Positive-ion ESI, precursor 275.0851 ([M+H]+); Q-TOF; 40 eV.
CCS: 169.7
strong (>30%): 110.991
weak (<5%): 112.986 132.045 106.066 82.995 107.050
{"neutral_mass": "274.0776", "candidate_formulas": "C14H14N2O2S (+0.8 ppm), C11H12F2N2O4 (+4.8 ppm), C7H11FN8OS (+6.4 ppm), C9H20FO4PS (-9.4 ppm); 41 CHNOPSFCl formulas within 10 ppm", "formula": "C14H14N2O2S", "fragments": "132.045 C8H6NO+; 110.991 C5H3OS+; 106.066 C7H8N+", "smiles": "CNC(=O)Cc1ccc(NC(=O)c2cccs2)cc1", "name": "N-{4-[(methylcarbamoyl)methyl]phenyl}thiophene-2-carboxamide"}
